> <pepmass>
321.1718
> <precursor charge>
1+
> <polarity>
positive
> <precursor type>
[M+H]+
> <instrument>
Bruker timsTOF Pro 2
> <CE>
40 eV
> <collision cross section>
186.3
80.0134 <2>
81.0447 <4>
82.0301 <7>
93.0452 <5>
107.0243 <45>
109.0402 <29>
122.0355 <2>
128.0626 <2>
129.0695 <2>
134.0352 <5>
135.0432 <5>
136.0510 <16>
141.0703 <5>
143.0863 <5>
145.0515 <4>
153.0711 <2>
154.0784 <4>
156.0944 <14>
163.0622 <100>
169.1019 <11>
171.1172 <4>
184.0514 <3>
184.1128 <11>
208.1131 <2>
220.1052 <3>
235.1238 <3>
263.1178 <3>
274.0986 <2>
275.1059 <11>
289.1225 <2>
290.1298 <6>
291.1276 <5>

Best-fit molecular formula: C19H20N4O
Any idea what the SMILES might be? Cc1cc(C)cc(C2=CCN(c3ncnc4onc(C)c34)CC2)c1
